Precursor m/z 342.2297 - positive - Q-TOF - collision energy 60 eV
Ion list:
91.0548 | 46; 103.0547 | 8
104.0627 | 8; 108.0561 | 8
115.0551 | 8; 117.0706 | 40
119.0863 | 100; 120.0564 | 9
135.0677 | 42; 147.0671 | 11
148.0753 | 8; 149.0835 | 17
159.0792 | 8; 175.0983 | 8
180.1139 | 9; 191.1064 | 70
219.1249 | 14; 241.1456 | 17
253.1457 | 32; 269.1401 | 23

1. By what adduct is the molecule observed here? [M+H]+
2. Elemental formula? C19H27N5O
3. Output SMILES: COC1CC(CN)N(c2cc(NCCc3cccc(C)c3)ncn2)C1
